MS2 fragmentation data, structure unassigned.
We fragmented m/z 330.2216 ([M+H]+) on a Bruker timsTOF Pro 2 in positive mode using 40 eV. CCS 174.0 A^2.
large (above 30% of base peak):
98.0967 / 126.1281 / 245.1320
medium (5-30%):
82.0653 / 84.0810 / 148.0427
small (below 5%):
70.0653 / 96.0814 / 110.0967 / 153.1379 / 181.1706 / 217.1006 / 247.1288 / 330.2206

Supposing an [M+H]+ ion, M works out to 330.2216 - 1.0073 = 329.2143 Da.
Formula: C16H31N3O2S, +1.9 ppm, RDBE 3 (one of 16 candidates at 10 ppm).
Observed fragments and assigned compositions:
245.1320 C11H21N2O2S+, loss of piperidine (C5H11N)
126.1281 C8H16N+, loss of C8H16N2O2S
98.0967 C6H12N+, loss of C10H20N2O2S
84.0810 C5H10N+, loss of C11H22N2O2S; tetrahydropyridinium (piperidine type)
82.0653 C5H8N+, loss of C11H24N2O2S
Suggested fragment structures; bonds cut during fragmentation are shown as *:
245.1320 *CCCN1CCC(S(=O)(=O)N2CCCC2)C1
126.1281 *CCCN1CCCCC1
98.0967 *CN1CCCCC1
84.0810 *N1CCCCC1
Compound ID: 1-{3-[3-(pyrrolidine-1-sulfonyl)pyrrolidin-1-yl]propyl}piperidine; molecular formula C16H31N3O2S; SMILES O=S(=O)(C1CCN(CCCN2CCCCC2)C1)N1CCCC1
